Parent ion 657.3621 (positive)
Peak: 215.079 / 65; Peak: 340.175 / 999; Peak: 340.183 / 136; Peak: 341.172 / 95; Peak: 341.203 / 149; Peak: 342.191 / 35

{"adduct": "[2M+Na]+", "neutral_mass": "317.1852", "formula": "C16H23N5O2", "instrument": "Bruker timsTOF Pro 2", "collision_energy": "60 eV", "ccs": "243.1"}
